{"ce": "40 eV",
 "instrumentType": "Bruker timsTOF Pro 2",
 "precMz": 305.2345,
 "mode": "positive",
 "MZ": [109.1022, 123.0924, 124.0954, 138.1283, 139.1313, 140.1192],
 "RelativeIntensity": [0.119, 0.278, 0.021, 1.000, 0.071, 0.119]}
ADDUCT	[M+H]+
NEUTRAL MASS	304.2263
PRECURSOR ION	C17H29N4O+
FRAGMENTS	140.1192 C7H14N3+; 138.1283 C9H16N+; 123.0924 C7H11N2+
FORMULA	C17H28N4O
RDBE	6
GROUPS	amide, secondary amine, piperidine, pyrazole
NAME	N-[2-(1,5-dimethyl-1H-pyrazol-3-yl)ethyl]-decahydroisoquinoline-1-carboxamide
SMILES	Cc1cc(CCNC(=O)C2NCCC3CCCCC32)nn1C
